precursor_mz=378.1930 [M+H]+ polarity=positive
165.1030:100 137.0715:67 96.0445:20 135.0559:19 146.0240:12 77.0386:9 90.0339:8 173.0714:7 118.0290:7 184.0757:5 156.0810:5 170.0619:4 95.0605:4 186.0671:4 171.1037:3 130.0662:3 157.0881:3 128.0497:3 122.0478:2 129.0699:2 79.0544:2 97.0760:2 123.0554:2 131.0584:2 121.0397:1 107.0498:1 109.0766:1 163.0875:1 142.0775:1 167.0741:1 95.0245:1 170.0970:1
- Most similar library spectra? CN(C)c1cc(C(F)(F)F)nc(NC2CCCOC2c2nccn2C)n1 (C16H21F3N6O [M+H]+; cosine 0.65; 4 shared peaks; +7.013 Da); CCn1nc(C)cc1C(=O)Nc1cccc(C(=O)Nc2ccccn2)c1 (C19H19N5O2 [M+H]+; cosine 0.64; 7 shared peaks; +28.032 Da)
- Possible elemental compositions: C21H23N5O2 (+1.5 ppm), C19H33Cl2NO2 (-8.2 ppm), C13H30F2N3O5P (-9.0 ppm); 61 CHNOPSFCl formulas within 10 ppm
- Formula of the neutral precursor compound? C21H23N5O2
- Annotation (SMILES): CCn1nc(C(C)C)cc1C(=O)Nc1cccc(C(=O)Nc2ccncc2)c1
- MS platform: Bruker timsTOF Pro 2
- Energy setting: 60 eV
- Collision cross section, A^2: 210.8
